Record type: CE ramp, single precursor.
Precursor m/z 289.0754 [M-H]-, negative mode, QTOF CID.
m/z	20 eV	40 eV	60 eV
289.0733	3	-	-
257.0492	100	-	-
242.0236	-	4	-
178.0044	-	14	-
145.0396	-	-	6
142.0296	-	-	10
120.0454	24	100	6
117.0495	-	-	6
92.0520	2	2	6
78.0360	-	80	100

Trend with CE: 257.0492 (C14H10ClN2O-) dominant early, 78.0360 (C5H4N-) dominant late.
- Assigned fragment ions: 257.0492 C14H10ClN2O-, 120.0454 C7H6NO-, 78.0360 C5H4N-
- Formula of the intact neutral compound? C15H15ClN2O2
- Exam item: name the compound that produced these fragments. N-[1-(4-chlorophenyl)-2-methoxyethyl]pyridine-3-carboxamide
- SMILES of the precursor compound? c1ccc(C(=O)NC(COC)c2ccc(Cl)cc2)cn1
